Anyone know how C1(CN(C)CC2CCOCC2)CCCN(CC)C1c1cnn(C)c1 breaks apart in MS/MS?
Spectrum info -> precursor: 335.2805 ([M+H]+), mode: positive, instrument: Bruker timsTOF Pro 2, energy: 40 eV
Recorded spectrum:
strong (>30%): 97.0651 [C6H9O+] 99.0808 [C6H11O+] 142.1232 [C8H16NO+]
medium (5-30%): 67.0544 [C5H7+] 69.0702 [C5H9+]
weak (<5%): 79.0542 [C6H7+] 81.0702 [C6H9+] 95.0604 [C5H7N2+]
CCS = 183.8
